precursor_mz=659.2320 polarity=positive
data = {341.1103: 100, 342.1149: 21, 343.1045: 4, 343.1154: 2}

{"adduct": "[2M+Na]+", "formula": "C14H20F2N2O2S", "instrument": "Bruker timsTOF Pro 2", "collision_energy": "stepped 20/40/60 eV", "ccs": "274.2"}
